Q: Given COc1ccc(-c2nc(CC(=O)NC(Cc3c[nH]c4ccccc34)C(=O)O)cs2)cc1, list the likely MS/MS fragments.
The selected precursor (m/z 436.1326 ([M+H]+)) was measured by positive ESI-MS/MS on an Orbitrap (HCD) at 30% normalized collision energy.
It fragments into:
120.081[12%]
159.092[41%]
169.076[10%]
188.071[26%]
204.048[100%]
206.063[10%]
232.043[59%]
249.069[10%]
250.053[56%]
259.053[15%]
372.116[23%]
390.127[22%]
